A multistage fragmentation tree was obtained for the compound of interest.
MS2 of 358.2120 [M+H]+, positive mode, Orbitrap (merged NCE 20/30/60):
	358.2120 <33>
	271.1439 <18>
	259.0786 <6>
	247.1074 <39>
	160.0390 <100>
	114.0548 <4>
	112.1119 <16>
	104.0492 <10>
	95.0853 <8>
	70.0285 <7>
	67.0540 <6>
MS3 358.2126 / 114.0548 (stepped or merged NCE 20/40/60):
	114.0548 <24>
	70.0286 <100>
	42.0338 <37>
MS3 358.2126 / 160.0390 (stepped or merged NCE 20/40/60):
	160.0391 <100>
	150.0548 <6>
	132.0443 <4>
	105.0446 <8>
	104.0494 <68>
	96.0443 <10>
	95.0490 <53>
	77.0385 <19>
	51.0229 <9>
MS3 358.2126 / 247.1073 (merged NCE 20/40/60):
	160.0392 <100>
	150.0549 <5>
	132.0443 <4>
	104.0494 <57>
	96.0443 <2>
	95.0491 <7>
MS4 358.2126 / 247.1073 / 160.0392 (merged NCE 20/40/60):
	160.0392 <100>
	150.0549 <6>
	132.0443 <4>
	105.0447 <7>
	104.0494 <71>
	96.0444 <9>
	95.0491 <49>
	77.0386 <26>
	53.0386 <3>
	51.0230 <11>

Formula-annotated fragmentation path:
C20H28N3O3+, minus C15H20N2O gives C5H8NO2+
C20H28N3O3+, minus C11H22N2O gives C9H6NO2+
C20H28N3O3+, minus C7H13N gives C13H15N2O3+, minus C4H9NO gives C9H6NO2+
1. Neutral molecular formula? C20H27N3O3
2. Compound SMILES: Cc1cc(C(=O)N2CCOCC2)ccc1NC(=O)N1CCC(C2CC2)C1
